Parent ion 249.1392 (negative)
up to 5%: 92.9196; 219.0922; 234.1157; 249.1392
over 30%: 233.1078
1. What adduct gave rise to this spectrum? [M-H]-
2. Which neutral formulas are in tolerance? C7H16F2N8 (-0.5 ppm), C9H22N4O2S (+0.5 ppm), C17H18N2 (-2.1 ppm)
3. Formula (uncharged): C17H18N2
4. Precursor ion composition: C17H17N2-
5. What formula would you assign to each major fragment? 233.1078 C16H13N2-
6. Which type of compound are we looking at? Organoheterocyclic compounds > Benzimidazoles > Phenylbenzimidazoles
7. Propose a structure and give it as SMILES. CC(C)(C)c1ccc(-c2nc3ccccc3[nH]2)cc1
8. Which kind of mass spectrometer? Orbitrap ID-X
9. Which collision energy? NCE 60
